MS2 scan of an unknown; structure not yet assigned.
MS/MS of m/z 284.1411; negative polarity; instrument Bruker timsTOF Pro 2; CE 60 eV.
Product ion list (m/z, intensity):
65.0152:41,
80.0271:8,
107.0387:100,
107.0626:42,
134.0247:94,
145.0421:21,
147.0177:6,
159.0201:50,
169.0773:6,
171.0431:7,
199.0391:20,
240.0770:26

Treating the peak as [M-H]- leaves a neutral of 284.1411 + 1.0073 = 285.1484 Da.
Elemental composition C16H19N3O2 (+2.3 ppm, RDBE 9), picked from 21 formulas within 10 ppm.
My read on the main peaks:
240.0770 C13H10N3O2-, loss of C3H8
134.0247 C7H4NO2-, loss of C9H14N2
107.0626 C6H7N2-, loss of C10H11NO2
107.0387 C6H5NO-, loss of C10H13N2O
65.0152 C3HN2-, loss of C13H17NO2
Rough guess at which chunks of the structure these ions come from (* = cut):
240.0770 *Oc1cccc(NC(=O)c2cc(C3CC3)[nH]n2)c1
134.0247 *Oc1cccc(NC(*)=O)c1
107.0626 *c1cc(C2CC2)[nH]n1
107.0387 *Nc1cccc(O*)c1
Result: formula C16H19N3O2, SMILES CCCOc1cccc(NC(=O)c2cc(C3CC3)[nH]n2)c1
